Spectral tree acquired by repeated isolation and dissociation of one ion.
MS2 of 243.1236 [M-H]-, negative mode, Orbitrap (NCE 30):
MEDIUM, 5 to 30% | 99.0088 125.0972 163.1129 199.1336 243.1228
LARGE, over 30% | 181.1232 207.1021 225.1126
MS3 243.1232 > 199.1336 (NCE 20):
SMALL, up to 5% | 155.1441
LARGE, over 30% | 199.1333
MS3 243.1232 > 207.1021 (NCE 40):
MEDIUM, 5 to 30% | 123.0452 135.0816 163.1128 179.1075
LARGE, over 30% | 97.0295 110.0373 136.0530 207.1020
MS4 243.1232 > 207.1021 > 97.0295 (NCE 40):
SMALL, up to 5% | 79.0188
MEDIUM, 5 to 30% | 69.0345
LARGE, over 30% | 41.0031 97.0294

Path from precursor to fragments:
C12H19O5- -(CO2)-> C11H19O3-
C12H19O5- -(H4O2)-> C12H15O3- -(C7H10O)-> C5H5O2-
{"formula": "C12H20O5", "class": "Keto acids and derivatives / Medium-chain keto acids and derivatives", "smiles": "C(CCCCC(=O)O)CCC(=O)CCC(=O)O", "name": "4-Oxododecanedioic acid", "reported_from": "Fusarium fujikuroi"}
